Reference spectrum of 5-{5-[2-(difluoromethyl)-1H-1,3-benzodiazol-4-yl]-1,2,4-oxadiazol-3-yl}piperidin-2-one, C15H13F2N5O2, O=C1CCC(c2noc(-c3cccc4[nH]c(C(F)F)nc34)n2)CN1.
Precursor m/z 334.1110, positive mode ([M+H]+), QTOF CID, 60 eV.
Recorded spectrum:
peak 167.042 / 100 <C8H5F2N2+>; peak 195.041 / 73; peak 117.045 / 58 <C7H5N2+>; peak 147.035 / 20 <C8H4FN2+>; peak 175.030 / 20; peak 116.037 / 17; peak 155.025 / 15; peak 90.034 / 14; peak 140.031 / 11; peak 127.029 / 8 <C8H3N2+>; peak 102.034 / 4 <C7H4N+>; peak 196.049 / 3 <C11H6N3O+>; peak 155.035 / 3 <C8H3N4+>; peak 140.026 / 2
